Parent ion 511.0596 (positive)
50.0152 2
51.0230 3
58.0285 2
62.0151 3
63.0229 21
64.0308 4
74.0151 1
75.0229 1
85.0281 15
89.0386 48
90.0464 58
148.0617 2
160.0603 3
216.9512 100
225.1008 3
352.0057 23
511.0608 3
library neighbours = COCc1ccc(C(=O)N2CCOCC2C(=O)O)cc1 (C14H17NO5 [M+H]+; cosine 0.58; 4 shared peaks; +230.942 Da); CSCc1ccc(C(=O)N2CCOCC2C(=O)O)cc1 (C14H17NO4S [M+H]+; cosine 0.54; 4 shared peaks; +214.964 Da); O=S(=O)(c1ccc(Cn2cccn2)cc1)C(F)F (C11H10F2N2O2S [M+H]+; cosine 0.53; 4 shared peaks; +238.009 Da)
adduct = [M+H]+
formula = C18H19IN6O4
fragments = 352.0057 C12H11IN5+, 216.9512 C7H6I+, 90.0464 C7H6+, 89.0386 C7H5+, 85.0281 C4H5O2+
rdbe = 12
name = Ib-meca
smiles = CNC(=O)C1OC(n2cnc3c(NCc4cccc(I)c4)ncnc32)C(O)C1O
instrument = Orbitrap ID-X, MSn scans merged into one pseudo-MS2
collision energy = NCE 20/30/40/60 merged
